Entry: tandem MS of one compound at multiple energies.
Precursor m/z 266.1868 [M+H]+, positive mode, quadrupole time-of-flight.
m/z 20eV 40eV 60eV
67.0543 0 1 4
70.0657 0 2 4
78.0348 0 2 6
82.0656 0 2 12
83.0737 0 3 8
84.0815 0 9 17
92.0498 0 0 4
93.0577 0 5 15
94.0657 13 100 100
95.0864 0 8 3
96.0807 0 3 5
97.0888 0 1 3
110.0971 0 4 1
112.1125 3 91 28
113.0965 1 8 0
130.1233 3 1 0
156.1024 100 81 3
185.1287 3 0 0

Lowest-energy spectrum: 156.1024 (C8H14NO2+) on top. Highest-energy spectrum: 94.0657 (C6H8N+) on top.
Q: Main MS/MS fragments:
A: 156.1024 C8H14NO2+; 112.1125 C7H14N+; 94.0657 C6H8N+; 93.0577 C6H7N+; 84.0815 C5H10N+; 82.0656 C5H8N+
Q: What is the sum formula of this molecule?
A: C14H23N3O2
Q: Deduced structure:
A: CCC1(CO)CCCN1C(=O)NCc1cccn1C
Q: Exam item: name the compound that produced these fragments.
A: 2-ethyl-2-(hydroxymethyl)-N-[(1-methyl-1H-pyrrol-2-yl)methyl]pyrrolidine-1-carboxamide
